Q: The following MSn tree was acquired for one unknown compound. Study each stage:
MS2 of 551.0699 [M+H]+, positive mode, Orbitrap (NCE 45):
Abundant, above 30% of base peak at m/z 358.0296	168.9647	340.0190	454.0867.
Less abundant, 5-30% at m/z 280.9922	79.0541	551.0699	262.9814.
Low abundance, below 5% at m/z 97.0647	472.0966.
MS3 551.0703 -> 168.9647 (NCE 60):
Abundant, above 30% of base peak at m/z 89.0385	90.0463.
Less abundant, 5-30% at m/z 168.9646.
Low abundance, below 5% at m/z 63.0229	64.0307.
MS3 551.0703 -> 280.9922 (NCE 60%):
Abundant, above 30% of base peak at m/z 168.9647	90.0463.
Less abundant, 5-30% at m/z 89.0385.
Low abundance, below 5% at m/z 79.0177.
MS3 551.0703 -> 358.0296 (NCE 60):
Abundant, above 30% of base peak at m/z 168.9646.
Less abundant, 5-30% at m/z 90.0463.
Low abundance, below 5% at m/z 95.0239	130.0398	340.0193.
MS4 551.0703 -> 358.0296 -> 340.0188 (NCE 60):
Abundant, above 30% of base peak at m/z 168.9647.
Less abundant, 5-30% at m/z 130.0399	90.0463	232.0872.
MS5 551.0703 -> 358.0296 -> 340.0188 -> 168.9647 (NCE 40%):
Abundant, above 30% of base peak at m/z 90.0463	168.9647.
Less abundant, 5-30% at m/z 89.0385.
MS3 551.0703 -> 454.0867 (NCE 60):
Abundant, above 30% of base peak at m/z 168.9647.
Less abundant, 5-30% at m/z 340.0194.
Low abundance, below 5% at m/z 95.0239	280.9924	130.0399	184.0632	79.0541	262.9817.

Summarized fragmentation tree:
C21H24BrN6O5S+ -(C14H18N6O5S)-> C7H6Br+
C21H24BrN6O5S+ -(C6H11NO4S)-> C15H13BrN5O+ -(H2O)-> C15H11BrN5+ -(C8H5N5)-> C7H6Br+
C21H24BrN6O5S+ -(H3NO3S)-> C21H21BrN5O2+
{"formula": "C21H23BrN6O5S", "smiles": "NS(=O)(=O)OCC1CC(Nc2ncncc2C(=O)c2ccn(Cc3cccc(Br)c3)n2)CC1O"}
